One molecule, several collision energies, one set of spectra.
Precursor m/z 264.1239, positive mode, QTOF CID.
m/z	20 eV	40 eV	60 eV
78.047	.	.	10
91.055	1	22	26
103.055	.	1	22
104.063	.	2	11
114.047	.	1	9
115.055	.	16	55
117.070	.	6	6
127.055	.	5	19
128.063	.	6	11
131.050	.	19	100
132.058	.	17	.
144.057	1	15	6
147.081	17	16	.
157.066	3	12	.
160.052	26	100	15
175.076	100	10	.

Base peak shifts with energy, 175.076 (C11H11O2+) first, then 131.050 (C9H7O+) at the top of the ramp.
How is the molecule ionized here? [M+H]+. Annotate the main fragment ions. 175.076 C11H11O2+, 160.052 C10H8O2+, 157.066 C11H9O+, 147.081 C10H11O+, 144.057 C10H8O+, 132.058 C9H8O+, 131.050 C9H7O+, 128.063 C10H8+. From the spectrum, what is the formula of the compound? C14H17NO4. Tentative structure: COc1ccccc1C1CC1C(=O)NC(C)C(=O)O.
